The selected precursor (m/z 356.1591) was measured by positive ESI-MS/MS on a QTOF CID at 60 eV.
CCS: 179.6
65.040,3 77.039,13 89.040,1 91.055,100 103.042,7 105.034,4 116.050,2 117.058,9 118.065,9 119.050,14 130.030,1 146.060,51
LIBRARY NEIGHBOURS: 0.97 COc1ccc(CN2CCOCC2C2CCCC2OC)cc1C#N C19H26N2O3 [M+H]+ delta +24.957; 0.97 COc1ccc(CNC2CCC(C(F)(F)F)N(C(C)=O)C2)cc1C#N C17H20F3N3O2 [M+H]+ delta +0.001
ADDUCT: [M+H]+
FORMULA: C17H20F3N3O2
FRAGMENTS: 146.060 C9H8NO+; 118.065 C8H8N+; 117.058 C8H7N+; 103.042 C7H5N+
RDBE: 8
SMILES: N1(Cc2ccc(OC)c(C#N)c2)CC(NC(C)=O)CCC1C(F)(F)F
